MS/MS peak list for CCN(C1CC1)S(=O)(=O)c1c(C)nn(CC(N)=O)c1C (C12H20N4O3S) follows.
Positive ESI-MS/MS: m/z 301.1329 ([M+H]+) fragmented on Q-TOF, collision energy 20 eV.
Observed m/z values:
| m/z | rel. int. | ion |
|---|---|---|
| 216.0442 | 100 | C7H10N3O3S+ |
| 301.1333 | 31 | C12H21N4O3S+ |
| 170.0392 | 17 | C6H8N3OS+ |
| 198.0340 | 12 | C7H8N3O2S+ |
| 256.1119 | 7 | C11H18N3O2S+ |
| 142.0445 | 7 |  |
| 171.0233 | 5 | C6H7N2O2S+ |
| 155.0284 | 4 | C6H7N2OS+ |
| 159.0234 | 4 | C5H7N2O2S+ |
| 234.0548 | 3 |  |
| 200.0492 | 3 | C7H10N3O2S+ |
| 153.0117 | 2 | C6H5N2OS+ |
